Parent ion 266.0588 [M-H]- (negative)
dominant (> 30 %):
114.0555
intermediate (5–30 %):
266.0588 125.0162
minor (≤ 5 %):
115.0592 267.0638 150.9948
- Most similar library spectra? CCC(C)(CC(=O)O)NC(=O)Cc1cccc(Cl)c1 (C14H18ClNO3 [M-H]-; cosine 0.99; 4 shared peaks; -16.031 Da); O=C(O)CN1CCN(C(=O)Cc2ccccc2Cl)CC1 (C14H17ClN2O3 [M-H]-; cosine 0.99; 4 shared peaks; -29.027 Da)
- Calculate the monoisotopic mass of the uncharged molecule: 267.0662
- Formula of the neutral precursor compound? C13H14ClNO3
- Annotate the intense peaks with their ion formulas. 125.0162 C7H6Cl-, 114.0555 C5H8NO2-
- Degree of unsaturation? 7
- Which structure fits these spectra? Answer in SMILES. c1(CC(=O)N2CCC(C(=O)O)C2)ccccc1Cl
- Instrument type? Bruker timsTOF Pro 2
- CE: 20 eV
- Collision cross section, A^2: 173.2
